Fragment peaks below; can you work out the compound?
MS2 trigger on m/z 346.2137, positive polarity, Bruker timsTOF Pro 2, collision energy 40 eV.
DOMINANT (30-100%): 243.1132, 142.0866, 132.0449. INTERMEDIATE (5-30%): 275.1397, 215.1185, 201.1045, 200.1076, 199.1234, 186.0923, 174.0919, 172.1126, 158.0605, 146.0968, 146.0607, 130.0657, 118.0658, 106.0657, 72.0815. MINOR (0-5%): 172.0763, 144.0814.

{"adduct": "[M+H]+", "neutral_mass": "345.2052", "precursor_ion": "C19H28N3O3+", "fragments": "243.1132 C14H15N2O2+, 142.0866 C7H12NO2+, 132.0449 C8H6NO+", "formula": "C19H27N3O3", "rdbe": "8", "smiles": "C1CC(C(=O)Nc2ccccc2CN2CCCC2)CN(C(=O)OC)C1"}
